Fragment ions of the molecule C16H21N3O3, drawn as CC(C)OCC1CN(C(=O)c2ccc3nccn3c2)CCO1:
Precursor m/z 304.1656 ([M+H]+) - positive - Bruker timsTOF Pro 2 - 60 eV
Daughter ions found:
strong (>30%): 117.0455 [C7H5N2+] 118.0532 [C7H6N2+] 119.0611 [C7H7N2+] 147.0559 [C8H7N2O+] 174.0668 [C9H8N3O+]
medium (5-30%): 78.0343 [C5H4N+] 95.0613 132.0686 145.0768 146.0721 [C8H8N3+] 174.1033 [C10H12N3+]
weak (<5%): 131.0603 145.0397 [C8H5N2O+] 188.0823 [C10H10N3O+] 262.1177 [C13H16N3O3+]
CCS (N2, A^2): 175.4
